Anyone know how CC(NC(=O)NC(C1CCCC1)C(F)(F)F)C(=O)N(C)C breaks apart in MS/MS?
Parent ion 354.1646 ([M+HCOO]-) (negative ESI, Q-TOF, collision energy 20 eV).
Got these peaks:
141.067 (27, C6H9N2O2-), 146.077 (5, C7H10F2N-), 238.157 (3), 263.100 (2), 288.152 (28, C13H20F2N3O2-), 288.159 (5), 289.151 (3), 308.159 (100, C13H21F3N3O2-)
